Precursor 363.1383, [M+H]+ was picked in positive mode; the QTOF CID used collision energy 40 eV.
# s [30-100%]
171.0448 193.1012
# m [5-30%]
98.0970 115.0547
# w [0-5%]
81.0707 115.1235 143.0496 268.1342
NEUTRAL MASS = 362.1300
PRECURSOR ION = C18H23N2O4S+
FRAGMENTS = 171.0448 C11H7O2+; 143.0496 C10H7O+; 115.0547 C9H7+; 98.0970 C6H12N+
FORMULA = C18H22N2O4S
RDBE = 9
GROUPS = amide, phenol, sulfonamide, benzene ring, piperidine
SMILES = CS(=O)(=O)NCC1CCCCN1C(=O)c1cc2ccccc2cc1O
